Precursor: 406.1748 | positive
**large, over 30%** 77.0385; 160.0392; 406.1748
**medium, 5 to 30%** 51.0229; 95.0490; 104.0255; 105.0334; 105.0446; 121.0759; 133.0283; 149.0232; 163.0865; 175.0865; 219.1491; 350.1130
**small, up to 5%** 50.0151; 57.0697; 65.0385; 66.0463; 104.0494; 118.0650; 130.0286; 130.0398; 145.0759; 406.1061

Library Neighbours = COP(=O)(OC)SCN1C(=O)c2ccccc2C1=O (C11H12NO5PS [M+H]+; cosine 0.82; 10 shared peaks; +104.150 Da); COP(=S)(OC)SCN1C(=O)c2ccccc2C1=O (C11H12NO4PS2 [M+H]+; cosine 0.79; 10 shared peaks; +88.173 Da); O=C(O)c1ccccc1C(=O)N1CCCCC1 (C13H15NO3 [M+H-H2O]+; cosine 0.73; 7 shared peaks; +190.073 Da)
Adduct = [M+H]+
Candidate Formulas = C17H34Cl2FNO2S (+1.0 ppm), C21H25F2N3OS (-2.8 ppm), C23H23N3O4 (-3.3 ppm), C20H33Cl2NOS (+3.8 ppm); 62 CHNOPSFCl formulas within 5 ppm
Formula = C23H23N3O4
Fragments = 160.0392 C9H6NO2+, 133.0283 C8H5O2+, 77.0385 C6H5+
Diagnostic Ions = 105.0334 = benzoyl; 77.0385 = phenyl
Smiles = CC(C)CN1C(=O)CCc2cc(NC(=O)CN3C(=O)c4ccccc4C3=O)ccc21
Instrument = Orbitrap ID-X, MSn scans merged into one pseudo-MS2
Collision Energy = NCE 20/40/45/60 merged
